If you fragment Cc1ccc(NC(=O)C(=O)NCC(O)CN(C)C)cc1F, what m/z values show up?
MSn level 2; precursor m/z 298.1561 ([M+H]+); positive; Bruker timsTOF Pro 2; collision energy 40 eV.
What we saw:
71.073	4	C4H9N+
72.081	10	C4H10N+
84.081	100	C5H10N+
102.091	4	C5H12NO+
124.056	23	C7H7FN+
126.072	7	C7H9FN+
127.087	11	C6H11N2O+
145.098	21	C6H13N2O2+
152.051	17	C8H7FNO+
209.072	2	C10H10FN2O2+
Ion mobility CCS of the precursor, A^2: 176.1
